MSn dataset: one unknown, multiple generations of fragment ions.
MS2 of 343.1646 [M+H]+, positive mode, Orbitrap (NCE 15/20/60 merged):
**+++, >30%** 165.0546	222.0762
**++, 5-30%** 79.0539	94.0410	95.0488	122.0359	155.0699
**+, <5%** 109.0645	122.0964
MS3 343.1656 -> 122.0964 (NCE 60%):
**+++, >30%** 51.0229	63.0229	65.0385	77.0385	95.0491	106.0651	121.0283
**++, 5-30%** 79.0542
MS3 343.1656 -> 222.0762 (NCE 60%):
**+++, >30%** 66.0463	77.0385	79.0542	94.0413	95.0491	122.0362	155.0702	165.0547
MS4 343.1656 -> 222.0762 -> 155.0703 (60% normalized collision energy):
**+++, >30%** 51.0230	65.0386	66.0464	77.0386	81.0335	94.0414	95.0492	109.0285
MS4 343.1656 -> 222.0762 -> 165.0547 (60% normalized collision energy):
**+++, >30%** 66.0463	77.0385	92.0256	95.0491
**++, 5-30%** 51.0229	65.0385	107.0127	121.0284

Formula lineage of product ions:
C19H23N2O4+ -(C11H11NO4)-> C8H12N+
C19H23N2O4+ -(C8H11N)-> C11H12NO4+ -(C2H3NO)-> C9H9O3+
So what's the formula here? C19H22N2O4. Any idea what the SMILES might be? COc1ccc(C(=O)NCC(=O)Nc2cc(C)cc(C)c2)cc1OC.
